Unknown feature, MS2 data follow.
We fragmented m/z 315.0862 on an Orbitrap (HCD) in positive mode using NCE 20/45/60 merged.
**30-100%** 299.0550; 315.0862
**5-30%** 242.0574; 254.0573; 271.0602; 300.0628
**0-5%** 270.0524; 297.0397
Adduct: [M+H]+
Formula: C17H14O6
Groups: phenol; methoxy; benzene ring
Smiles: COc1cc(O)c2c(=O)cc(-c3ccc(O)c(OC)c3)oc2c1
Name: Velutin
